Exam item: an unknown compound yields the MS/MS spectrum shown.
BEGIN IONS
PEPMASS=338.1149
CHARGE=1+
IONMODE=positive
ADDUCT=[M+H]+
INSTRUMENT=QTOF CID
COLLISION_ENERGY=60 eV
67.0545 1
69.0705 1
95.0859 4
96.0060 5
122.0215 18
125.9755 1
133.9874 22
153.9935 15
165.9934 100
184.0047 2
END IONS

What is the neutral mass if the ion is [M+H]+? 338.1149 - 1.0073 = 337.1076 Da.
Within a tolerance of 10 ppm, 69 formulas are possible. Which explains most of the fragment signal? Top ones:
C13H18F3N3O2S +1.3 ppm, 100%
C11H21ClN5O3P +1.7 ppm, 100%
C11H15N9O2S +2.0 ppm, 100%
C10H19N5O6S +6.0 ppm, 100%
Coverage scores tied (C13H18F3N3O2S, C11H15N9O2S); formula set to C13H18F3N3O2S (+1.3 ppm, RDBE 5).
Fragment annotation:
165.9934 C5H3F3NS+, loss of C8H16N2O2
153.9935 C4H3F3NS+, loss of C9H16N2O2
133.9874 C4H2F2NS+, loss of C9H17FN2O2
95.0859 C7H11+, loss of C6H8F3N3O2S
Proposed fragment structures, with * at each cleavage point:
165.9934 *Cc1nc(C(F)(F)F)cs1
153.9935 *c1nc(C(F)(F)F)cs1
Candidate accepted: CC1(C)CC(NC(=O)NCc2nc(C(F)(F)F)cs2)CCO1, C13H18F3N3O2S.
